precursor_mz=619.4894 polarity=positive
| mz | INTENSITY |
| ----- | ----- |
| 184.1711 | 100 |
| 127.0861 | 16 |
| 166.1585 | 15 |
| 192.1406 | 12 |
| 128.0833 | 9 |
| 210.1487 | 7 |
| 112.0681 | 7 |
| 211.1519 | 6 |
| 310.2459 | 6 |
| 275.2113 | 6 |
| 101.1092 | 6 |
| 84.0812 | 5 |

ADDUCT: [2M+H]+
NEUTRAL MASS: 309.2416
FORMULA: C17H31N3O2
GROUPS: alcohol; primary amine; urea; pyrrolidine
SMILES: CC1CCC(O)C(C2CCCN2C(=O)NCC2(N)CCC2)C1
NAME: N-[(1-aminocyclobutyl)methyl]-2-(2-hydroxy-5-methylcyclohexyl)pyrrolidine-1-carboxamide
INSTRUMENT: Bruker timsTOF Pro 2
COLLISION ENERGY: 60 eV
CCS: 258.6
